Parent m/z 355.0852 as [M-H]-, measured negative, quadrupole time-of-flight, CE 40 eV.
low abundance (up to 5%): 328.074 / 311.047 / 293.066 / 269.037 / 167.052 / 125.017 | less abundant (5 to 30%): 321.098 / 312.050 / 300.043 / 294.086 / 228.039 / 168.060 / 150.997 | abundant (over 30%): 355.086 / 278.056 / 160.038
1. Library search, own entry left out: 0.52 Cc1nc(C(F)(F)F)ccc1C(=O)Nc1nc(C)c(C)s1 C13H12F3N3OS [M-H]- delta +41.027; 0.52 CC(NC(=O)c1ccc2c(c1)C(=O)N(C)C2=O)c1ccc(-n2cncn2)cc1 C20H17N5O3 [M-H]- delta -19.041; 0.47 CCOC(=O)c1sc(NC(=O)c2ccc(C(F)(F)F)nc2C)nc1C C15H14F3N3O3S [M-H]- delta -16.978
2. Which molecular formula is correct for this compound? C15H15F3N4OS
3. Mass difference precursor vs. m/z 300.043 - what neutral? C3H5N
4. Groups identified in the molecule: amide; primary amine; pyridine; thiazole; trifluoromethyl
5. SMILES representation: Cc1ncc(C(F)(F)F)cc1C(=O)Nc1nc2c(s1)CC(N)CC2
6. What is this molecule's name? N-[(6S)-6-amino-4,5,6,7-tetrahydro-1,3-benzothiazol-2-yl]-2-methyl-5-(trifluoromethyl)pyridine-3-carboxamide
